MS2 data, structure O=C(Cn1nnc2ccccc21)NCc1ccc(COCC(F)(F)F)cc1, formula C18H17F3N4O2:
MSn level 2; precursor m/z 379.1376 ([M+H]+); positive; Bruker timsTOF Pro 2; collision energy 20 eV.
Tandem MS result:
Mz = { 106.0659,118.0662,132.0691,133.0524,194.0974,203.0684,206.0968,223.1233,251.1184,279.1244,351.1302,379.1382 };
I = { 20,8,100,3,4,14,3,16,10,51,2,31 };
ann = ["","","","","","C10H10F3O+","","","","C16H15N4O+","","C18H18F3N4O2+"]
Collision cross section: 173.0
